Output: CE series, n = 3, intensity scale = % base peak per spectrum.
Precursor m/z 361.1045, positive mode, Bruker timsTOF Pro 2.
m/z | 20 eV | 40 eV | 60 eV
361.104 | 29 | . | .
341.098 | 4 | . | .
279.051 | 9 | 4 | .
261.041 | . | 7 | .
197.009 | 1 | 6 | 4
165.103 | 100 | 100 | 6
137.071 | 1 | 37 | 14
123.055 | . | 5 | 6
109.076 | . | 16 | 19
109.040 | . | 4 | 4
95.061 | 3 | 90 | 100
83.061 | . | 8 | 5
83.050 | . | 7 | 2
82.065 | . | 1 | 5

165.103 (C9H13N2O+) is most intense at low collision energy but is overtaken by 95.061 (C5H7N2+) at high collision energy.
Q: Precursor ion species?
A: [M+H]+
Q: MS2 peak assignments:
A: 165.103 C9H13N2O+, 137.071 C7H9N2O+, 109.076 C6H9N2+, 95.061 C5H7N2+
Q: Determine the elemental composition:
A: C15H16ClF3N4O
Q: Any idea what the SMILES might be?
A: Cn1cc(C2OCCCC2Nc2ncc(C(F)(F)F)cc2Cl)cn1
